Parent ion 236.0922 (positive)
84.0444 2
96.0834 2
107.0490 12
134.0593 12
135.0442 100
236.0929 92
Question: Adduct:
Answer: [M+H-H2O]+
Question: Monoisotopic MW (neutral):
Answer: 253.0950
Question: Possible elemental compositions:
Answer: C12H15NO5 (+1.8 ppm), C9H16FNO6 (-2.7 ppm), C10H20FNOS2 (-6.1 ppm), C13H16FNOS (+7.2 ppm), C10H12FN5O2 (-8.0 ppm); 11 CHNOPSFCl formulas within 10 ppm
Question: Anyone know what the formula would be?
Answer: C12H15NO5
Question: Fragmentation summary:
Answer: 135.0442 C8H7O2+; 134.0593 C8H8NO+; 107.0490 C7H7O+
Question: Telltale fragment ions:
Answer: 135.0442 = methylenedioxybenzyl or methoxybenzoyl
Question: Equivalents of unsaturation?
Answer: 6
Question: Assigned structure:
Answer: COc1cccc(C(=O)NCC(C)(O)C(=O)O)c1
Question: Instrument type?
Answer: Bruker timsTOF Pro 2
Question: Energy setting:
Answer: 20 eV
Question: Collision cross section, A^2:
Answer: 152.5
